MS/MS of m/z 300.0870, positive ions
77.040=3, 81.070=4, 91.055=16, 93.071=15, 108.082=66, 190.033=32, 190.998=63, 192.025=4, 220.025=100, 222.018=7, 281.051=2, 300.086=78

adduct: [M+H-H2O]+
neutral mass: 317.0897
candidate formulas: C17H19NOS2 (-1.6 ppm), C14H17F2NO3S (+1.8 ppm), C13H16FNO7 (-2.5 ppm), C8H20ClN5O4S (-6.8 ppm); 57 CHNOPSFCl formulas within 10 ppm
formula: C14H17F2NO3S
fragments: 220.025 C8H8F2NO2S+; 190.998 C7H5F2O2S+; 190.033 C7H9FNO2S+
groups: sulfonamide; benzene ring; aryl fluoride
smiles: Cc1cc(F)c(S(=O)(=O)NCC2CC3CCC2O3)cc1F
instrument: Bruker timsTOF Pro 2
collision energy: 20 eV
ccs: 166.3
